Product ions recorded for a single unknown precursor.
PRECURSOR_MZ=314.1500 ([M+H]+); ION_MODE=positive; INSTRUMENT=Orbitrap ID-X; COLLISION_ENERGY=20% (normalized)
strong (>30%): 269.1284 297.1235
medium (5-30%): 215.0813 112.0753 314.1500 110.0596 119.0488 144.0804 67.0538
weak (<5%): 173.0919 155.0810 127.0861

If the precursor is [M+H]+, then M = 314.1500 - 1.0073 = 313.1427 Da.
Of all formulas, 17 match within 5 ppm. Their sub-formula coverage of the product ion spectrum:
C8H21FN7O3P -0.1 ppm, 96%
C17H19N3O3 +0.3 ppm, 100%
C10H19N9OS -1.9 ppm, 98%
C12H20ClN7O +3.0 ppm, 98%
C11H20N7O2P +3.6 ppm, 98%
C17H19N3O3 was retained as the molecular formula: +0.3 ppm, RDBE 10, best fragment agreement.
Reading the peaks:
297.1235 C17H17N2O3+, loss of ammonia (H3N)
269.1284 C16H17N2O2+, loss of formamide (or NH3 + CO) (CH3NO)
215.0813 C12H11N2O2+, loss of C5H9NO
155.0810 C7H11N2O2+, loss of C10H9NO
144.0804 C10H10N+, loss of C7H10N2O3
127.0861 C6H11N2O+, loss of C11H9NO2
112.0753 C6H10NO+, loss of C11H10N2O2
110.0596 C6H8NO+, loss of C11H12N2O2
67.0538 C5H7+, loss of C12H13N3O3
Result: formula C17H19N3O3, SMILES c1cc(-c2cc(C(=O)N3CCC(C(N)=O)CC3)no2)ccc1C
